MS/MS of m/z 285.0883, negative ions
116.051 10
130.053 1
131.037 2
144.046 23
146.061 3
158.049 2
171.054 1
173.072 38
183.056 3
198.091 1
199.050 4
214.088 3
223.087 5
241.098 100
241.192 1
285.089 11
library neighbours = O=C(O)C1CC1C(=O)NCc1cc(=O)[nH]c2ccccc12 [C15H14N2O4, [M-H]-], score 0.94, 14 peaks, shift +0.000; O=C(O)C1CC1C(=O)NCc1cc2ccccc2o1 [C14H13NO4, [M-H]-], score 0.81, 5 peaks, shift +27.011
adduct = [M-H]-
formula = C15H14N2O4
fragments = 241.098 C14H13N2O2-, 173.072 C10H9N2O-, 144.046 C9H6NO-
neutral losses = CO2 (carbon dioxide) to 241.098
smiles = c1cccc2c(CNC(=O)C3(C(=O)O)CC3)cc(=O)[nH]c12
instrument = Bruker timsTOF Pro 2
collision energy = 20/40/60 eV combined
ccs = 170.8
